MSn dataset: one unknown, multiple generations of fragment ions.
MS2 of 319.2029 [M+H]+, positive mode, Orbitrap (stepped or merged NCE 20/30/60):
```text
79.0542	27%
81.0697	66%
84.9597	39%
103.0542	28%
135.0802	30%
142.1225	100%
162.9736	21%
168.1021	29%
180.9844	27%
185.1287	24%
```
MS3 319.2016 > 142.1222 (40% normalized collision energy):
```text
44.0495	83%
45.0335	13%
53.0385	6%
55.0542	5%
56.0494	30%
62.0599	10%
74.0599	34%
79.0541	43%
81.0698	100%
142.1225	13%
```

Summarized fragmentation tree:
C18H27N2O3+ -(C10H11NO2)-> C8H16NO+
Formula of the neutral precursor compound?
C18H26N2O3
Resolved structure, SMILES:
COCC(NC(=O)N1CCOCC2(CCC2)C1)c1ccccc1
